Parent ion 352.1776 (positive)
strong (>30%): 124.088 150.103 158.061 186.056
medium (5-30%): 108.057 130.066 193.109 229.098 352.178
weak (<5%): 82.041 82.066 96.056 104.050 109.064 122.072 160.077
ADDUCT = [M+H]+
FORMULA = C19H21N5O2
FRAGMENTS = 229.098 C13H13N2O2+, 193.109 C9H13N4O+, 186.056 C11H8NO2+, 158.061 C10H8NO+, 150.103 C8H12N3+, 130.066 C9H8N+, 124.088 C6H10N3+, 108.057 C5H6N3+
SMILES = Cc1nc(-c2ccccc2)oc1C(=O)NC(C)c1nnc2n1CCCC2
INSTRUMENT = Bruker timsTOF Pro 2
COLLISION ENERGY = 40 eV
CCS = 193.5
